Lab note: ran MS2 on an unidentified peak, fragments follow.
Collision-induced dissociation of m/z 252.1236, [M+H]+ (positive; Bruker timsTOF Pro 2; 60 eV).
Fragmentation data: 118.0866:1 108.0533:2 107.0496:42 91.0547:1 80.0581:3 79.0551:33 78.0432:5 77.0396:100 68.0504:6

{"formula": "C13H17NO4", "smiles": "COC1CN(C(=O)Cc2ccccc2O)CC1O"}
